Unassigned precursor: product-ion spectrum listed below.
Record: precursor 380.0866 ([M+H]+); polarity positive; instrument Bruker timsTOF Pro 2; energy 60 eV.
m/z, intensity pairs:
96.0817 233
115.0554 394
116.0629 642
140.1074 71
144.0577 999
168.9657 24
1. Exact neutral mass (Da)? 379.0783
2. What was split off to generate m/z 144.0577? C8H15BrNO2
3. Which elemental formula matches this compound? C18H22BrNO3
4. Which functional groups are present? carboxylic acid, amide, benzene ring, piperidine, aryl bromide
5. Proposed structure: O=C(O)CCC1CCCN(C(=O)C2CC2c2cccc(Br)c2)C1
